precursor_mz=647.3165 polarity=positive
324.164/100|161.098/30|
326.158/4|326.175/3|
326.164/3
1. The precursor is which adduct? [2M+H]+
2. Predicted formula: C17H25NO3S
3. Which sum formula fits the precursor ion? C34H51N2O6S2+
4. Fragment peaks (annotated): 324.164 C17H26NO3S+
5. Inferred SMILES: CC(C)(C)c1ccc(C(=O)NCC2(CS(C)(=O)=O)CC2)cc1
6. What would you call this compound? 4-tert-butyl-N-{[1-(methanesulfonylmethyl)cyclopropyl]methyl}benzamide
7. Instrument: Bruker timsTOF Pro 2
8. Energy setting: 40 eV
9. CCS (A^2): 251.2
